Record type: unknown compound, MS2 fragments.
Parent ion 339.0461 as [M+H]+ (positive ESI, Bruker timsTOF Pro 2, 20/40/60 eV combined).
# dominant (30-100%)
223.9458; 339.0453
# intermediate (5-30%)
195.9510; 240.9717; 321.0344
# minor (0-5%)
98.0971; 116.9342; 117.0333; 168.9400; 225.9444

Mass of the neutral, [M+H]+ basis: 339.0461 - 1.0073 = 338.0388 Da
Elemental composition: C13H15BrN4O2, +2.9 ppm, RDBE 8.
Which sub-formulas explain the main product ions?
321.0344 C13H14BrN4O+, loss of water (H2O)
240.9717 C7H6BrN4O+, loss of C6H10O
223.9458 C7H3BrN3O+, loss of C6H13NO
195.9510 C6H3BrN3+, loss of C7H13NO2
98.0971 C6H12N+, loss of C7H4BrN3O2
Identified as 6-bromo-N-(2,2-dimethyloxolan-3-yl)pyrazolo[1,5-a]pyrimidine-3-carboxamide (C13H15BrN4O2); SMILES: CC1(C)OCCC1NC(=O)c1cnn2cc(Br)cnc12
